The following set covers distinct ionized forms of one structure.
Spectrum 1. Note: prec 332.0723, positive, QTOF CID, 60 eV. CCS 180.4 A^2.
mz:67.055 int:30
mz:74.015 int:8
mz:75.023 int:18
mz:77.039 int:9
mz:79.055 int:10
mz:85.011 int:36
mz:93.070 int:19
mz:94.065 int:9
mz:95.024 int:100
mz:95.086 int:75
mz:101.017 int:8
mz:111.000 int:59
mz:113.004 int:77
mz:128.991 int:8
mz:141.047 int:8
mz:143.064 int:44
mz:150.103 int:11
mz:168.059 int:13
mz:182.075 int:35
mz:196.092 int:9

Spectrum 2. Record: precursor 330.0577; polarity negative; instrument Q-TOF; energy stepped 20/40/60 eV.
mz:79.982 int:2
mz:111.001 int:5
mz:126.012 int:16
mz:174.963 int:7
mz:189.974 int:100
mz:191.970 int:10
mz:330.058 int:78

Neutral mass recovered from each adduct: 331.0650 from 332.0723 as [M+H]+, 331.0650 from 330.0577 as [M-H]-.
{"formula": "C14H18ClNO4S", "fragments": "from the [M+H]+ precursor, 111.000 C6H4Cl+, 95.086 C7H11+, 93.070 C7H9+, 75.023 C6H3+, 67.055 C5H7+", "name": "4-[(4-chlorobenzenesulfonamido)methyl]cyclohexane-1-carboxylic acid", "smiles": "C1CC(CNS(=O)(=O)c2ccc(Cl)cc2)CCC1C(=O)O"}
